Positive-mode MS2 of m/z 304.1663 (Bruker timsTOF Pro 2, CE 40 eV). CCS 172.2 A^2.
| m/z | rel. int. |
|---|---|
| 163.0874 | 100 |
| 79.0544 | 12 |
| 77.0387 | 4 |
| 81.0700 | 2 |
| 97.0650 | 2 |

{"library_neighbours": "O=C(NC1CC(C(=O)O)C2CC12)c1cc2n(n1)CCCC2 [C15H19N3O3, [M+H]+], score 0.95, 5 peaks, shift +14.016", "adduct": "[M+H]+", "formula": "C16H21N3O3", "fragments": "163.0874 C9H11N2O+; 79.0544 C6H7+; 77.0387 C6H5+", "smiles": "CC1CCCc2cc(C(=O)NC3CC(C(=O)O)C4CC34)nn21"}
